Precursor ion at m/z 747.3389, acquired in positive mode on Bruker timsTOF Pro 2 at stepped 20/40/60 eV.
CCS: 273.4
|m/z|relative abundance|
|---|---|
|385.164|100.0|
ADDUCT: [2M+Na]+
FORMULA: C21H22N4O2
